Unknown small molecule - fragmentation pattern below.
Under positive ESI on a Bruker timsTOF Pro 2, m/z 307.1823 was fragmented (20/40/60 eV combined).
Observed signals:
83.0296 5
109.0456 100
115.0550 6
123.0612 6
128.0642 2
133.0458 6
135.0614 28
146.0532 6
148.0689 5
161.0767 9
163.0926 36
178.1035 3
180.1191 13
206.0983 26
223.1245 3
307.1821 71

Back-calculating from [M+H]+, 307.1823 - 1.0073 yields a neutral mass of 306.1750 Da.
Candidates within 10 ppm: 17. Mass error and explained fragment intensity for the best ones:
C10H23FN8S -0.1 ppm, 44%
C17H23FN2O2 +2.2 ppm, 98%
C7H21F3N8O2 +3.5 ppm, 22%
C10H20F2N8O +7.2 ppm, 84%
C12H21F3N6 -9.7 ppm, 53%
In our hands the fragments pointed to C17H23FN2O2: +2.2 ppm, RDBE 7.
Interpretation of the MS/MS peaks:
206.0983 C12H13FNO+, loss of C5H11NO
180.1191 C11H15FN+, loss of C6H9NO2
163.0926 C11H12F+, loss of C6H12N2O2
161.0767 C11H10F+, loss of C6H14N2O2
146.0532 C10H7F+, loss of C7H17N2O2
135.0614 C9H8F+, loss of C8H16N2O2
133.0458 C9H6F+, loss of C8H18N2O2
123.0612 C8H8F+, loss of C9H16N2O2
109.0456 C7H6F+, loss of C10H18N2O2; fluorobenzyl
Each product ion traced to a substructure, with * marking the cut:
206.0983 *C(=O)N1CCC(Cc2ccc(F)cc2)C1
180.1191 *N1CCC(Cc2ccc(F)cc2)C1
163.0926 *CCC(C*)Cc1ccc(F)cc1
161.0767 *CCC(C*)Cc1ccc(F)cc1
The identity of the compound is O=C(NCC1CCCO1)N1CCC(Cc2ccc(F)cc2)C1, formula C17H23FN2O2.
